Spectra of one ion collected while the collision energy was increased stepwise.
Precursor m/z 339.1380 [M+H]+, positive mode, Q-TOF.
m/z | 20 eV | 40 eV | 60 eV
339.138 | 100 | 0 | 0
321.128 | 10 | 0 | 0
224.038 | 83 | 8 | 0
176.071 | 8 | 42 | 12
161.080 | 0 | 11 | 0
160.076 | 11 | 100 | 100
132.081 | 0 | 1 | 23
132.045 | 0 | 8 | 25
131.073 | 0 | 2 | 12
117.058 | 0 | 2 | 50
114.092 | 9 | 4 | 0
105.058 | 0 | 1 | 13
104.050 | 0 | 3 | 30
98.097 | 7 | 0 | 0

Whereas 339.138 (C16H23N2O4S+) is the most intense fragment under gentle conditions, 160.076 (C10H10NO+) prevails under harsh ones.
Fragments	224.038 C10H10NO3S+; 160.076 C10H10NO+; 132.081 C9H10N+; 132.045 C8H6NO+; 131.073 C9H9N+; 117.058 C8H7N+; 105.058 C7H7N+; 104.050 C7H6N+
Formula	C16H22N2O4S
Name	1-(4-{[(3S,4S)-3-(hydroxymethyl)-4-methylpyrrolidin-1-yl]sulfonyl}phenyl)pyrrolidin-2-one
Smiles	CC1CN(S(=O)(=O)c2ccc(N3CCCC3=O)cc2)CC1CO
